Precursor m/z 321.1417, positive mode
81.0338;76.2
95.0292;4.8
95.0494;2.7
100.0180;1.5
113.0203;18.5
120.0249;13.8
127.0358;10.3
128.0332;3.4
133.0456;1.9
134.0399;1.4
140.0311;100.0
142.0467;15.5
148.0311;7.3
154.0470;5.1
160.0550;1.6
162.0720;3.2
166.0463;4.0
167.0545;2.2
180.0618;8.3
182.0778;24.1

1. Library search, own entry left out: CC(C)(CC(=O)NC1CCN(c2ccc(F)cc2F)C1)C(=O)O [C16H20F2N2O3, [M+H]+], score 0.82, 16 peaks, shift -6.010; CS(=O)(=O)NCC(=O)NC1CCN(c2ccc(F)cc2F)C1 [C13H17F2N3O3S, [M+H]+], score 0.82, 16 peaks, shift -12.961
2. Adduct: [M+H]+
3. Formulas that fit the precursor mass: C17H18F2N2O2 (+2.5 ppm), C10H21N6O4P (-5.5 ppm), C14H25ClN2O2S (+5.9 ppm), C15H26FO2PS (-9.7 ppm), C10H23F2N2O5P (+9.9 ppm); 45 CHNOPSFCl formulas within 10 ppm
4. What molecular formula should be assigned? C17H18F2N2O2
5. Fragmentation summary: 182.0778 C10H10F2N+; 180.0618 C10H8F2N+; 142.0467 C7H6F2N+; 140.0311 C7H4F2N+; 127.0358 C7H5F2+; 120.0249 C7H3FN+; 113.0203 C6H3F2+; 81.0338 C5H5O+
6. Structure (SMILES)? O=C(CCc1ccco1)NC1CCN(c2ccc(F)cc2F)C1
7. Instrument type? Bruker timsTOF Pro 2
8. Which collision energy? 60 eV
9. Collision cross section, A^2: 169.1
